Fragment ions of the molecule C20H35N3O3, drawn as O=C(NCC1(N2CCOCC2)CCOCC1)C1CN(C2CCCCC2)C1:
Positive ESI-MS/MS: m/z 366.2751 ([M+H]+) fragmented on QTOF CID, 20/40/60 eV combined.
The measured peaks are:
84.081 104 <C5H10N+> | 88.076 56 <C4H10NO+> | 96.081 64 <C6H10N+> | 97.065 361 <C6H9O+> | 112.112 175 <C7H14N+> | 114.092 49 <C6H12NO+> | 138.092 132 <C8H12NO+> | 168.102 349 <C9H14NO2+> | 184.134 47 <C10H18NO2+> | 255.170 42 <C13H23N2O3+> | 279.207 208 <C16H27N2O2+> | 366.276 1000 <C20H36N3O3+>
